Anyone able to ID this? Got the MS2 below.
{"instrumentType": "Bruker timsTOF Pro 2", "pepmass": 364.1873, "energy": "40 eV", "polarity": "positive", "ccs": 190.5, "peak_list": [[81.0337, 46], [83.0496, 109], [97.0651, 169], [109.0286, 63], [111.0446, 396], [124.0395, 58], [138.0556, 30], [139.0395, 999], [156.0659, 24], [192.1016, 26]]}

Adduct [M+H]+ -> M = 364.1873 - 1.0073 = 363.1800 Da
Accurate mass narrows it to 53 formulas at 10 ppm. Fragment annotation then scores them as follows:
C11H25N9O3S -0.2 ppm, 100%
C18H25N3O5 +1.7 ppm, 100%
C12H26N7O4P +4.5 ppm, 100%
C16H22FN7O2 -5.2 ppm, 100%
Parsimony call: C18H25N3O5 (+1.7 ppm, RDBE 8) beats C11H25N9O3S, which covers the fragments equally but needs more heteroatom kinds.
Fragment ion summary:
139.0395 C7H7O3+, loss of C11H19N3O2
138.0556 C7H8NO2+, loss of C11H18N2O3
124.0395 C6H6NO2+, loss of C12H20N2O3
111.0446 C6H7O2+, loss of C12H19N3O3
109.0286 C6H5O2+, loss of C12H21N3O3
97.0651 C6H9O+, loss of C12H17N3O4
83.0496 C5H7O+, loss of C13H19N3O4
81.0337 C5H5O+, loss of C13H21N3O4
Here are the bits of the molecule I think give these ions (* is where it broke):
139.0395 *C(=O)c1ccc(COC)o1
138.0556 *C(=O)NC(*)C1CCOCC1
124.0395 *Cc1ccc(C(=O)N*)o1
111.0446 *c1ccc(COC)o1
Spectrum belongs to 5-(methoxymethyl)-N-[(oxan-4-yl)[3-(propan-2-yl)-1,2,4-oxadiazol-5-yl]methyl]furan-2-carboxamide (C18H25N3O5); structure given as COCc1ccc(C(=O)NC(c2nc(C(C)C)no2)C2CCOCC2)o1.
